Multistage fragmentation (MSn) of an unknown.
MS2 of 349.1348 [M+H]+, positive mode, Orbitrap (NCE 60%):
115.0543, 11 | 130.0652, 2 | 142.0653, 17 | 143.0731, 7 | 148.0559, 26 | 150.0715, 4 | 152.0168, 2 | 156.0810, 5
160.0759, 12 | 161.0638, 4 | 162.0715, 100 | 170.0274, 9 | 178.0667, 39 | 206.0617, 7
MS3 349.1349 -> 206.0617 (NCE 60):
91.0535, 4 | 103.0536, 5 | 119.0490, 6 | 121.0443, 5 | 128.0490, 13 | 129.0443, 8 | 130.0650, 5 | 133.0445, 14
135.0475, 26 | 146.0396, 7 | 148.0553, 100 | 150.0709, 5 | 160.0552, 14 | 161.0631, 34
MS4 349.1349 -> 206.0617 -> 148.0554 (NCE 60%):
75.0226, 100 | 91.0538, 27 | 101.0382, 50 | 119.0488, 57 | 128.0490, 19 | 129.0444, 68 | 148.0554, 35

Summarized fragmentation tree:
C21H18FN2O2+ -(C10H9N)-> C11H9FNO2+ -(C2H2O2)-> C9H7FN+
- Which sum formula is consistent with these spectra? C21H17FN2O2
- So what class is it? Indolyl carboxylic acids and derivatives
- Any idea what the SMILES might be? Cc1c(Cc2ccc3ccccc3n2)c2cc(F)ccc2n1CC(=O)O
